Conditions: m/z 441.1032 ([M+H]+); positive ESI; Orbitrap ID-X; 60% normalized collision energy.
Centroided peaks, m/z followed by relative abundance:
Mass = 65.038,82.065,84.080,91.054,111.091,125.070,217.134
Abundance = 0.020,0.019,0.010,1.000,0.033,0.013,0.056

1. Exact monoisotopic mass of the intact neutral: 440.0960
2. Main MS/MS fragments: 217.134 C13H17N2O+, 111.091 C6H11N2+, 91.054 C7H7+
3. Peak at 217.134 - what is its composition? C13H17N2O+
4. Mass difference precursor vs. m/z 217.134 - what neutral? C7H5BrN4
5. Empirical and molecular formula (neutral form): C20H21BrN6O
6. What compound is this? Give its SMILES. Brc1ccc(-n2nnc(C(=O)NC3CCN(Cc4ccccc4)CC3)n2)cc1
